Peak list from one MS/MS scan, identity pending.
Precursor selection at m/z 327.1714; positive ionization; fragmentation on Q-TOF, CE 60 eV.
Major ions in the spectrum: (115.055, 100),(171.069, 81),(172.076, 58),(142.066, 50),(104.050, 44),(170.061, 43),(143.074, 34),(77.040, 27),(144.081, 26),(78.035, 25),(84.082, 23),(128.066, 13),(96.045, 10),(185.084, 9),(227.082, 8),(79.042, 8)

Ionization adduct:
[M+H]+
Write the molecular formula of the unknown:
C19H22N2O3
Structure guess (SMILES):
CCOC1CCCN(C(=O)c2ccnc(Oc3ccccc3)c2)C1
Proper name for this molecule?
4-(3-ethoxypiperidine-1-carbonyl)-2-phenoxypyridine
